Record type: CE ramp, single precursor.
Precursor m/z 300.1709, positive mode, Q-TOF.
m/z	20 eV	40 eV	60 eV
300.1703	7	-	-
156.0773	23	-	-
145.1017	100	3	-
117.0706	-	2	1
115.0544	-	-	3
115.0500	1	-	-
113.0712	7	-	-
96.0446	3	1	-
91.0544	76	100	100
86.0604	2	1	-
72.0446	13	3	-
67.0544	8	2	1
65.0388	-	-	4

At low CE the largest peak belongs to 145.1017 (C11H13+); by high CE, 91.0544 (C7H7+) is largest.
Adduct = [M+H]+
Fragments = 156.0773 C6H10N3O2+; 145.1017 C11H13+; 91.0544 C7H7+
Formula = C17H21N3O2
Smiles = Cc1noc(C)c1NC(=O)NC(c1ccccc1)C1CCC1
